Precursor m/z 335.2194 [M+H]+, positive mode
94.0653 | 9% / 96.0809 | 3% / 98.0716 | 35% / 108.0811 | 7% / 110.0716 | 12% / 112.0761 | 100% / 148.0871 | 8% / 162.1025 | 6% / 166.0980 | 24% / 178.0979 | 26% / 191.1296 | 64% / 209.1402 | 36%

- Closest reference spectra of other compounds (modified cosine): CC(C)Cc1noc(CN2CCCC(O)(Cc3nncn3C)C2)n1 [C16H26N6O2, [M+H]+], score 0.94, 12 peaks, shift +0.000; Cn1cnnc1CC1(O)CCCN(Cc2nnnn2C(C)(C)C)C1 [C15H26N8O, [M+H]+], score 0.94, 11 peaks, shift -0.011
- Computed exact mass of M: 334.2117
- Which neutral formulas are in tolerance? C16H26N6O2 (+1.2 ppm), C11H27ClN10 (+3.8 ppm), C11H26F4N6O (+5.1 ppm), C11H24F2N10 (-9.6 ppm); 21 CHNOPSFCl formulas within 10 ppm
- What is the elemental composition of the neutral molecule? C16H26N6O2
- What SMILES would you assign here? Cn1cnnc1CC1(O)CCCN(Cc2nc(C(C)(C)C)no2)C1
- Which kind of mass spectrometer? Bruker timsTOF Pro 2
- Energy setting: 40 eV
- CCS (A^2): 178.0
